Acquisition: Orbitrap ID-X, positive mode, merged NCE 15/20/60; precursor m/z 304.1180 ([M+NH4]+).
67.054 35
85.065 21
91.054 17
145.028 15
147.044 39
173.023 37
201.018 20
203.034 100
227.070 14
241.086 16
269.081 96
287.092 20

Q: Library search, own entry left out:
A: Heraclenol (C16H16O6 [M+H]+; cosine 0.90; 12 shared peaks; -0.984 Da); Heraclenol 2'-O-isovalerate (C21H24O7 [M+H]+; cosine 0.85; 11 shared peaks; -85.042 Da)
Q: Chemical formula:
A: C16H14O5
Q: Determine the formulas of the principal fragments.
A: 269.081 C16H13O4+, 203.034 C11H7O4+, 173.023 C10H5O3+, 85.065 C5H9O+, 67.054 C5H7+
Q: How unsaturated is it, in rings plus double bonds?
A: 10
Q: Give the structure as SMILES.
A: c1(=O)ccc2cc3ccoc3c(OCC3OC3(C)C)c2o1
Q: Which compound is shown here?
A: Heraclenin
Q: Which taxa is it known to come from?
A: Prangos uloptera, Ammi majus, Stauranthus perforatus and 15 more
